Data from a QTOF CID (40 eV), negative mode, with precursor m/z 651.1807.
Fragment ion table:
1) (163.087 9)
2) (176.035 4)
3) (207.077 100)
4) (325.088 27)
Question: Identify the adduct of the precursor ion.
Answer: [2M-H]-
Question: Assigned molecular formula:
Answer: C14H18N2O5S
Question: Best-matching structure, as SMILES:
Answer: CN(C(=O)NCc1cccc(C(=O)O)c1)C1CCS(=O)(=O)C1
Question: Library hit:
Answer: 3-({[(1,1-dioxo-1lambda6-thiolan-3-yl)(methyl)carbamoyl]amino}methyl)benzoic acid
